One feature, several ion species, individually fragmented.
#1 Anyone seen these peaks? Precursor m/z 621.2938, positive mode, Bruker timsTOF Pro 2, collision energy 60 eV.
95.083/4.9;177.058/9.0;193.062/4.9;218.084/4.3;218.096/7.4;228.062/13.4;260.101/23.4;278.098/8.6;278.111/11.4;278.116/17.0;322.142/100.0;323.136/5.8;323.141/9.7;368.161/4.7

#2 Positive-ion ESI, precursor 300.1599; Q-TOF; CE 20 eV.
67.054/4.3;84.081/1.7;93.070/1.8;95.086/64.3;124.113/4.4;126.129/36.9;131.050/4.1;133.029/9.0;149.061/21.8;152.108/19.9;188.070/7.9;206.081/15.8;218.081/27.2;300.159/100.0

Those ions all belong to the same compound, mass 299.1523 from 621.2938 as [2M+Na]+, 299.1526 from 300.1599 as [M+H]+.
formula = C18H21NO3
fragments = from the [M+H]+ precursor, 218.081 C12H12NO3+; 152.108 C9H14NO+; 149.061 C9H9O2+; 126.129 C8H16N+; 95.086 C7H11+
smiles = CN(C(=O)CC1OC(=O)c2ccccc21)C(C1CC1)C1CC1
